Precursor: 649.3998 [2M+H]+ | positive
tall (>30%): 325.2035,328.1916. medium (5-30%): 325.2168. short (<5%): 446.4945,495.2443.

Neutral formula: C19H24N4O. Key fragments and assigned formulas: 325.2035 C19H25N4O+. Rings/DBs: 10. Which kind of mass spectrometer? Bruker timsTOF Pro 2. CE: 40 eV. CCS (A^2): 259.1.
